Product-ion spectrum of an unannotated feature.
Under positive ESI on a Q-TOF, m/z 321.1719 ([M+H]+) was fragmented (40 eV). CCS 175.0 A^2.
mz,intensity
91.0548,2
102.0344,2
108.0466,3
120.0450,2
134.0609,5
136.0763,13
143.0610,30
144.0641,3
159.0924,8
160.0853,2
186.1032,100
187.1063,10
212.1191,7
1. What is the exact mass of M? 320.1637
2. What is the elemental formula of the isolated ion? C19H21N4O+
3. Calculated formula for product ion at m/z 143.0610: C9H7N2+
4. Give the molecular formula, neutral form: C19H20N4O
5. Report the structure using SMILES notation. c1cc(O)ccc1N1CCN(c2nc3ccccc3nc2C)CC1
